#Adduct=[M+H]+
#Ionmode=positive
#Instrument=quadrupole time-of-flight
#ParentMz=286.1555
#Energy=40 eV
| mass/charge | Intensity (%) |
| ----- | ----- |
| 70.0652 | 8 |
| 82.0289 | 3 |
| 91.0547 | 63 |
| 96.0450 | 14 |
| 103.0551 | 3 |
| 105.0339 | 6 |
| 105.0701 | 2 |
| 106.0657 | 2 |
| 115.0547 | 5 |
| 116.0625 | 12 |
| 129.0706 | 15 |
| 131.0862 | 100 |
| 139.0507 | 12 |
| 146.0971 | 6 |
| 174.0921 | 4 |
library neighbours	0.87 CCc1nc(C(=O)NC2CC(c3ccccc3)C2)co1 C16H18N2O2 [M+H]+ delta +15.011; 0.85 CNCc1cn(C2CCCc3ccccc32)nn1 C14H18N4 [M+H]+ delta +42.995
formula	C16H19N3O2
precursor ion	C16H20N3O2+
diagnostic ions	91.0547 = benzyl/tropylium, 70.0652 = pyrrolinium (proline/pyrrolidine immonium)
smiles	Cc1cc(CNC(=O)N2CCCC2c2ccccc2)on1
